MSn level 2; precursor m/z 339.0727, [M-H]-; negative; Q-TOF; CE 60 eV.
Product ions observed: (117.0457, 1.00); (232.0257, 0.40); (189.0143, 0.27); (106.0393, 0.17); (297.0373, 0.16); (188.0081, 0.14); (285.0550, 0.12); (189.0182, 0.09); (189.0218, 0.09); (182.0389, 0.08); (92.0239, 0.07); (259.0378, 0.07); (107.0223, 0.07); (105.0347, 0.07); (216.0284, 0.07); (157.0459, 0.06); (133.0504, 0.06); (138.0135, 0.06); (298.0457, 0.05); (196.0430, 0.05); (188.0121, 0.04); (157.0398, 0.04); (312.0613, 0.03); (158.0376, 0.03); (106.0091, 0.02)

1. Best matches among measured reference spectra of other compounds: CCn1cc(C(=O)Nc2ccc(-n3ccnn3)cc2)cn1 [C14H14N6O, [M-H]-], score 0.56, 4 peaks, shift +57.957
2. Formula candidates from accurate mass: C17H13FN4OS (+1.7 ppm), C9H17F5N4S2 (-4.4 ppm), C12H13F5N4S (+5.5 ppm); 100 CHNOPSFCl formulas within 10 ppm
3. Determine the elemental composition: C17H13FN4OS
4. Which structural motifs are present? benzene ring; thiophene; imidazole; pyrimidine; aryl fluoride
5. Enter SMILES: Cc1sc2nc(Cc3cnc[nH]3)[nH]c(=O)c2c1-c1ccc(F)cc1
6. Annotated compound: 5-(4-fluorophenyl)-2-[(1H-imidazol-5-yl)methyl]-6-methyl-3H,4H-thieno[2,3-d]pyrimidin-4-one
